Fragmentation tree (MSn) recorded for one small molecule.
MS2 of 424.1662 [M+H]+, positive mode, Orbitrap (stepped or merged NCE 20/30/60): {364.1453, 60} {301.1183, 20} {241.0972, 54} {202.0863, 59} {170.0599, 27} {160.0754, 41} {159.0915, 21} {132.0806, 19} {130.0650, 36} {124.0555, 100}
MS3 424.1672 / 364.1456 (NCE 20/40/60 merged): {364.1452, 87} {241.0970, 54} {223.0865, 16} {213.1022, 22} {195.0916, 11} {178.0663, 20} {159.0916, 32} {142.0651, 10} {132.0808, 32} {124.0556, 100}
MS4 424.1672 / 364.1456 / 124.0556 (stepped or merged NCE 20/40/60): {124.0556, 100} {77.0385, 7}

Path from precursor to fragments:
C23H23FN3O4+, minus C2H4O2 gives C21H19FN3O2+, minus C14H12N2O2 gives C7H7FN+
formula	C23H22FN3O4
smiles	COC(=O)C(Cc1c[nH]c2ccccc12)NC(=O)C1CC(=O)N(c2ccccc2F)C1
name	EiM08-09419
